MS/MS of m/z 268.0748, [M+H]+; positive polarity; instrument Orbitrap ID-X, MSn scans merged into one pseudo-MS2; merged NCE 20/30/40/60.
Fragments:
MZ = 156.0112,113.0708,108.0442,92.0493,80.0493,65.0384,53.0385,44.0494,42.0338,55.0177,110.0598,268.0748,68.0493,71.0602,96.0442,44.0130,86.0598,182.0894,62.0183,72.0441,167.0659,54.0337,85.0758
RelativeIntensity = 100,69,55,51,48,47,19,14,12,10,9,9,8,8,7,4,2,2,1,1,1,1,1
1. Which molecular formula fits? C11H13N3O3S
2. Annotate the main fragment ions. 156.0112 C6H6NO2S+, 113.0708 C5H9N2O+, 92.0493 C6H6N+, 80.0493 C5H6N+, 68.0493 C4H6N+
3. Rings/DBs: 7
4. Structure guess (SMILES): c1(S(=O)(=O)Nc2onc(C)c2C)ccc(N)cc1
5. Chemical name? sulfisoxazole
